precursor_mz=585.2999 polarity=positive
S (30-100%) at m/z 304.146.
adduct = [2M+Na]+
formula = C14H23N3OS
instrument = Bruker timsTOF Pro 2
collision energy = 20 eV
ccs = 241.0
